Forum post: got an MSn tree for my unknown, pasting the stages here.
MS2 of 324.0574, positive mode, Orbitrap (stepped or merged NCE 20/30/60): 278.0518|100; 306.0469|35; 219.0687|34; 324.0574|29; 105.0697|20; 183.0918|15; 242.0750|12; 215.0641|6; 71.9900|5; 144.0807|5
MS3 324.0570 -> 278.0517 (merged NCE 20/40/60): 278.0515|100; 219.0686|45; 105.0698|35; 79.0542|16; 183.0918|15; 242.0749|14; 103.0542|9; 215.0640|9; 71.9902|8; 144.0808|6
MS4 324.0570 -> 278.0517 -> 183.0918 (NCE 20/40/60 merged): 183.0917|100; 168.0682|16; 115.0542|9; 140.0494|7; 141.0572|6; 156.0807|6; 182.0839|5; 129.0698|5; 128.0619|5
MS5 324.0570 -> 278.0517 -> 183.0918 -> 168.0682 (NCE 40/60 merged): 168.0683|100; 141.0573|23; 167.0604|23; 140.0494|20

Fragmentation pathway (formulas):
C14H15ClN3O2S+ -(CH2O2)-> C13H13ClN3S+ -(CH2ClNS)-> C12H11N2+ -(CH3)-> C11H8N2+
1. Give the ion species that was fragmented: [M+H]+
2. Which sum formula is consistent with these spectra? C14H14ClN3O2S
3. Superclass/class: Organosulfur compounds > Thioethers > Aryl thioethers
4. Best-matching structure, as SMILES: Cc1cccc(Nc2cc(Cl)nc(SCC(=O)O)n2)c1C
5. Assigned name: Pirinixic acid
